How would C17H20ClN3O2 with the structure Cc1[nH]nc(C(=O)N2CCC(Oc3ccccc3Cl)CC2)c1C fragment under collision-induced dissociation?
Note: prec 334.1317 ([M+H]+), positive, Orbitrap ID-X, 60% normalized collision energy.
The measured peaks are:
42.034: 4 C2H4N+
54.034: 11 C3H4N+
56.049: 5 C3H6N+
65.038: 4 C5H5+
67.054: 4 C5H7+
84.080: 15 C5H10N+
95.060: 3 C5H7N2+
123.055: 85 C6H7N2O+
141.066: 100
148.075: 6 C9H10NO+
160.039: 2
